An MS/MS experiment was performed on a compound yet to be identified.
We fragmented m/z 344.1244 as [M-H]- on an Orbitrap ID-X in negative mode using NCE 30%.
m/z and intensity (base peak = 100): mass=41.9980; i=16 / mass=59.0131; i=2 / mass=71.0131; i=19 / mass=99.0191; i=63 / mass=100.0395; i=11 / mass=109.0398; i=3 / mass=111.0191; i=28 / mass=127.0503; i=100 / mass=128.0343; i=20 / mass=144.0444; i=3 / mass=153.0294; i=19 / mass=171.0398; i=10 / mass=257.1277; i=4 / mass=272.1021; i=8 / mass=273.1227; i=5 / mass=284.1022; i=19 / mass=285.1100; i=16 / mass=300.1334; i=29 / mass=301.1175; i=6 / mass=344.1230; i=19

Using [M-H]-, the arithmetic 344.1244 + 1.0073 gives 345.1317 Da for M.
Formula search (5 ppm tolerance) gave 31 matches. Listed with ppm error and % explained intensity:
C12H20ClN7O3 +0.2 ppm, 99%
C15H21F2N3O2S -1.7 ppm, 100%
C17H19N3O5 -2.3 ppm, 100%
C10H19N9O3S -4.3 ppm, 97%
Tied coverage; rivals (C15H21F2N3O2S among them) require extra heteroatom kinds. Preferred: C17H19N3O5, -2.3 ppm, RDBE 10.
Fragment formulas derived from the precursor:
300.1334 C16H18N3O3-, loss of carbon dioxide (CO2)
284.1022 C15H14N3O3-, loss of acetic acid (C2H4O2)
128.0343 C5H6NO3-, loss of C12H12N2O2
127.0503 C5H7N2O2-, loss of C12H11NO3
111.0191 C4H3N2O2-, loss of C13H15NO3
99.0191 C3H3N2O2-, loss of C14H15NO3
71.0131 C3H3O2-, loss of C14H15N3O3
Fragment-to-structure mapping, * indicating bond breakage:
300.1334 *CCC1NC(=O)N(CCc2c[nH]c3ccc(OC)cc23)C1=O
284.1022 *CC1NC(=O)N(CCc2c[nH]c3ccc(OC)cc23)C1=O
99.0191 *C1NC(=O)N(*)C1=O
71.0131 *CCC(=O)O
The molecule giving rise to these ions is c1cc(OC)cc2c(CCN3C(=O)NC(CCC(=O)O)C3=O)c[nH]c12 (C17H19N3O5).
Compound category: Azolidines
